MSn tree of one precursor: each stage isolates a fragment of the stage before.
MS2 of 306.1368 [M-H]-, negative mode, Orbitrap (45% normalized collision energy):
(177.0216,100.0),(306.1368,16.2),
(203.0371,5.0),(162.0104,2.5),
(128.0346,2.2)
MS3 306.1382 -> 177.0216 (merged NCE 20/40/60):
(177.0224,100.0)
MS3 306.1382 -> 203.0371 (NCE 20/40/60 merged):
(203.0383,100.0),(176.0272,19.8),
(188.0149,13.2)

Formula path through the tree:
C16H21ClN3O- -(C7H15NO)-> C9H6ClN2-
C16H21ClN3O- -(C5H13NO)-> C11H8ClN2-
Give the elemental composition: C16H22ClN3O
Structure, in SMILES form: c12cc(Cl)ccc1c(NC(C)CCCNCCO)ccn2
Identity: Cletoquine
